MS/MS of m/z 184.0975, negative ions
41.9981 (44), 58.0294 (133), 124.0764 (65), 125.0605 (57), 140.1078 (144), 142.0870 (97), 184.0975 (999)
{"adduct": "[M-H]-", "formula": "C9H15NO3", "precursor_ion": "C9H14NO3-", "fragments": "142.0870 C7H12NO2-; 140.1078 C8H14NO-; 125.0605 C7H9O2-; 124.0764 C7H10NO-; 58.0294 C2H4NO-", "neutral_losses": "C2H2O (ketene) to 142.0870, CO2 (carbon dioxide) to 140.1078", "diagnostic_ions": "41.9981 = cyanate", "groups": "carboxylic acid, amide", "smiles": "CC(=O)NC1CCC(C(=O)O)CC1", "instrument": "Orbitrap ID-X", "collision_energy": "merged NCE 20/30/60"}
